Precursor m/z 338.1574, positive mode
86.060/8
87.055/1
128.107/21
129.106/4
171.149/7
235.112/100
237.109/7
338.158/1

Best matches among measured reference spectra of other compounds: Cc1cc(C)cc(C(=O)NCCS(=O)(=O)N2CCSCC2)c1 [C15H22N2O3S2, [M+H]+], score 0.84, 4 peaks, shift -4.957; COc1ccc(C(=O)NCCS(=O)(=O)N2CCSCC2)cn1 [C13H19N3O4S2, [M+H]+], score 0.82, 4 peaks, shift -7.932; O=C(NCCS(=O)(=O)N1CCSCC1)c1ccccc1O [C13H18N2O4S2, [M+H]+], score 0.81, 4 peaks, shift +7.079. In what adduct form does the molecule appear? [M+H]+. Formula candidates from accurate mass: C13H27N3O3S2 (+2.2 ppm), C15H26Cl2FN3 (+4.0 ppm), C16H21ClFN5 (+9.4 ppm); 39 CHNOPSFCl formulas within 10 ppm. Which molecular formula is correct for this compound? C13H27N3O3S2. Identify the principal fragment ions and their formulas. 235.112 C9H19N2O3S+, 171.149 C9H19N2O+, 128.107 C7H14NO+, 86.060 C4H8NO+. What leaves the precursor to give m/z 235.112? C4H9NS. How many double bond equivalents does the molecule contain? 2. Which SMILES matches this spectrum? CCCN(CCC)C(=O)NCCS(=O)(=O)N1CCSCC1. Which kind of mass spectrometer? Bruker timsTOF Pro 2. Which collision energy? 20/40/60 eV combined. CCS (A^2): 180.2.
